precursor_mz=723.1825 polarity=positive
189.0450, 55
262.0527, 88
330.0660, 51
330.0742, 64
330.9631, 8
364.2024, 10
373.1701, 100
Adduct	[2M+H]+
Neutral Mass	361.0874
Formula	C17H13F2N3O4
Precursor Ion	C34H27F4N6O8+
Smiles	COC(=O)c1n[nH]c2ccc(NC(=O)c3ccc(OC(F)F)cc3)cc12
Instrument	Bruker timsTOF Pro 2
Collision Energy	60 eV
Ccs	264.6
